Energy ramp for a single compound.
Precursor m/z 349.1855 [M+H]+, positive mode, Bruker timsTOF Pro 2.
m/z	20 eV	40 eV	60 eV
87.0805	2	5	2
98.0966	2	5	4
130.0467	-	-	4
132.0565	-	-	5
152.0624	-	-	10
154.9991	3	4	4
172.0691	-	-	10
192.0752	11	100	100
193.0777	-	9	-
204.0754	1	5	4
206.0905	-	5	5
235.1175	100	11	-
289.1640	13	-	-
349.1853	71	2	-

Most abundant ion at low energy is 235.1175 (C9H14F3N4+); at high energy it is 192.0752 (C7H9F3N3+).
{"fragments": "289.1640 C13H20F3N4+; 235.1175 C9H14F3N4+; 192.0752 C7H9F3N3+; 152.0624 C7H7FN3+", "formula": "C15H23F3N4O2", "smiles": "CCCC(OC)C(=O)N(C)Cc1nnc2n1CC(C(F)(F)F)CC2"}
